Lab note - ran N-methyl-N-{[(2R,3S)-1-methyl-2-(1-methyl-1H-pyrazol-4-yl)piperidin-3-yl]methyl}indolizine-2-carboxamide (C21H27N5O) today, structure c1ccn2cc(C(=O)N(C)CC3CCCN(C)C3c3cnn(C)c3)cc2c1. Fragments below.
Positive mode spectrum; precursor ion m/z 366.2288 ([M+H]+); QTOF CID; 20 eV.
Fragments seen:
# +++, > 30 %
192.150 [C11H18N3+] 366.230 [C21H28N5O+]
# ++, 5–30 %
110.097 [C7H12N+] 135.092 [C8H11N2+] 144.045 [C9H6NO+] 187.087 [C11H11N2O+] 284.176 [C17H22N3O+]
# +, ≤ 5 %
348.218 [C21H26N5+]
CCS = 192.8
